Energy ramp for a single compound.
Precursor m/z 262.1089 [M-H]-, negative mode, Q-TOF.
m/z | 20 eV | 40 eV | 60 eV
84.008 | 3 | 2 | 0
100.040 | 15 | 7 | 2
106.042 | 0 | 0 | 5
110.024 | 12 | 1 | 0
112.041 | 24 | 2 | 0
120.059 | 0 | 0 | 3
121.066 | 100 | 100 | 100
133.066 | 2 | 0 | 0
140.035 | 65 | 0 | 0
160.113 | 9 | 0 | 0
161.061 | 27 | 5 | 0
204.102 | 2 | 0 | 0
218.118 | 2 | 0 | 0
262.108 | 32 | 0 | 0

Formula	C14H17NO4
Smiles	Cc1ccc(C)c(OCC(=O)NC2(C(=O)O)CC2)c1
